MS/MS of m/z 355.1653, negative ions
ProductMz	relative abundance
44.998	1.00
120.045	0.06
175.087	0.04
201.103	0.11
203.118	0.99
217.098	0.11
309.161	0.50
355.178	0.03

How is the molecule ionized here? [M+HCOO]-
State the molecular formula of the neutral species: C19H22N2O2
Proposed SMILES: O=C(NC(c1ccccc1)C(O)c1ccccc1)C1CCCN1
Instrument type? Orbitrap ID-X
Which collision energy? NCE 15/20/60 merged
